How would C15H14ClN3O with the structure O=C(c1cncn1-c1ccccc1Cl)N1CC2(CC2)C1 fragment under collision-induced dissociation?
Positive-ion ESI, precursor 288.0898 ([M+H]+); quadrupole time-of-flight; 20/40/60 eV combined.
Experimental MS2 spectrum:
288.0905 ... 100% "C15H15ClN3O+"
260.0590 ... 32% "C13H11ClN3O+"
179.0381 ... 31% "C9H8ClN2+"
117.0577 ... 25%
151.0190 ... 16%
138.0111 ... 15%
150.0112 ... 12%
111.0003 ... 9% "C6H4Cl+"
183.0924 ... 9%
178.0304 ... 9%
180.0338 ... 7%
116.0504 ... 7%
